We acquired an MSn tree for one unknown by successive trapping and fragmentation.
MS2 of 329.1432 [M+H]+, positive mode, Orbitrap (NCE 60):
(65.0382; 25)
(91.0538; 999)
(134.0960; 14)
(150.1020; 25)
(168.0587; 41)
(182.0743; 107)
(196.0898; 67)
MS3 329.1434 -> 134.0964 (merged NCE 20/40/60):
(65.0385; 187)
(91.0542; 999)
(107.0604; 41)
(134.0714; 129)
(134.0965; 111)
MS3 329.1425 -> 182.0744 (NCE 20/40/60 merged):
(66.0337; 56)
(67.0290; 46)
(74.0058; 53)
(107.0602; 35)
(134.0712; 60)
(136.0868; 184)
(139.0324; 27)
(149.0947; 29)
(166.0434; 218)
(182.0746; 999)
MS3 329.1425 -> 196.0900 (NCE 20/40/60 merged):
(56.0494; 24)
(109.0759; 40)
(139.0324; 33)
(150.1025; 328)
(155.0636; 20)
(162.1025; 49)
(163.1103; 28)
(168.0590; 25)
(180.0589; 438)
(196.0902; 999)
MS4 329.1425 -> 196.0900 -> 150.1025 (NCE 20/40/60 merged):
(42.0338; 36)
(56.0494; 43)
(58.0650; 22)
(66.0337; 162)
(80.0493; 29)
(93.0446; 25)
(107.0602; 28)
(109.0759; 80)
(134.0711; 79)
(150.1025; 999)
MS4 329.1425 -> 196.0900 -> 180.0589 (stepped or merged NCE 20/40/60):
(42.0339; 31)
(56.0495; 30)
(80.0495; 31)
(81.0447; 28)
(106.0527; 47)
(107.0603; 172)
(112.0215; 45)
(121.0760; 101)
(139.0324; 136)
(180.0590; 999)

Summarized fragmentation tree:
C17H21N4OS+ -(C8H9N3OS)-> C9H12N+
C17H21N4OS+ -(C9H9NO)-> C8H12N3S+
C17H21N4OS+ -(C8H7NO)-> C9H14N3S+ -(CH2S)-> C8H12N3+
C17H21N4OS+ -(C8H7NO)-> C9H14N3S+ -(CH4)-> C8H10N3S+
FORMULA	C17H20N4OS
SMILES	CSc1nc(C)cc(N2CCN(Cc3ccccc3)C(=O)C2)n1
